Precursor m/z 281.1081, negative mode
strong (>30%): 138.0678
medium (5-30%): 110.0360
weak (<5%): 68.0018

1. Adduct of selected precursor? [M-H]-
2. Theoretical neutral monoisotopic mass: 282.1150
3. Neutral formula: C12H18N4O2S
4. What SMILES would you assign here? n1sc(NC(=O)C2CCCN2C(=O)CCC)nc1C
5. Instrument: Bruker timsTOF Pro 2
6. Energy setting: 60 eV
7. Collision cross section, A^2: 167.3
